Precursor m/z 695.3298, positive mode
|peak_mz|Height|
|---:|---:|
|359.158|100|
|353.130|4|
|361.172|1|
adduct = [2M+Na]+
neutral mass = 336.1699
formula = C18H20N6O
instrument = Bruker timsTOF Pro 2
collision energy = 20 eV
ccs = 275.5
